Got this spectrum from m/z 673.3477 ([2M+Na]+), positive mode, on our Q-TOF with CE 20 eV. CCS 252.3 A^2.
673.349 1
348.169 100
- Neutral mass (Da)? 325.1790
- Top-ranked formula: C19H23N3O2
- Fragment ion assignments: 348.169 C19H23N3NaO2+
- How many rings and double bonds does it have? 10
